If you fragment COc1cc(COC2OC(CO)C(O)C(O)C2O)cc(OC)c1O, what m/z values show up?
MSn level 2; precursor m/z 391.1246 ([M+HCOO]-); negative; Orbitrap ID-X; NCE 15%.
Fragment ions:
44.9978 999 CHO2-
87.0085 274 C3H3O3-
183.0656 64 C9H11O4-
391.1224 28
